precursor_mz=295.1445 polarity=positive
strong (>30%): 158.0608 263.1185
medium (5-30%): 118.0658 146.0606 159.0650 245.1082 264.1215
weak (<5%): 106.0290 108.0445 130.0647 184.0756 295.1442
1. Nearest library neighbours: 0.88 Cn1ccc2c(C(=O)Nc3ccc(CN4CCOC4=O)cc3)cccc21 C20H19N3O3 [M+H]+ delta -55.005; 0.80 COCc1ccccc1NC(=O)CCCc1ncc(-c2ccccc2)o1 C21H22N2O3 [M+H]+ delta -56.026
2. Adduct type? [M+H]+
3. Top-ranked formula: C18H18N2O2
4. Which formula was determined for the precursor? C18H19N2O2+
5. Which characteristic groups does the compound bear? methoxy, aniline nitrogen, benzene ring, pyridine, furan
6. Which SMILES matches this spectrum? COCc1ccccc1NCc1ccc(-c2cccnc2)o1
7. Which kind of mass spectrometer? Bruker timsTOF Pro 2
8. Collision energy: 20 eV
9. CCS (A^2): 167.6
